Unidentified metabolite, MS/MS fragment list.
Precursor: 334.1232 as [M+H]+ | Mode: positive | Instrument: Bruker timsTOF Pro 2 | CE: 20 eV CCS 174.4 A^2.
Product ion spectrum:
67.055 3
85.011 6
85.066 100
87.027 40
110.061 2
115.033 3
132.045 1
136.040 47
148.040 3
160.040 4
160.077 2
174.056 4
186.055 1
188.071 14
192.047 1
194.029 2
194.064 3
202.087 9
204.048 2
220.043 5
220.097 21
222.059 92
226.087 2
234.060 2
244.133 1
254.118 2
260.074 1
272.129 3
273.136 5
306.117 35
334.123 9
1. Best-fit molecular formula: C16H19N3O3S
2. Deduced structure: CCc1nnsc1C(=O)Nc1cccc(OCC2CCCO2)c1
